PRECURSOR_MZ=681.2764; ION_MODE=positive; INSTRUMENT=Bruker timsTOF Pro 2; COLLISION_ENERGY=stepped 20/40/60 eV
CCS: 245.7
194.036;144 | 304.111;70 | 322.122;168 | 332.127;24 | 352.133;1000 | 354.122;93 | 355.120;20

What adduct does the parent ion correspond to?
[2M+Na]+
Formula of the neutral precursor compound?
C19H20FNO3
Compound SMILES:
CC(C)(C#N)c1ccccc1COc1c(CO)cc(F)cc1CO
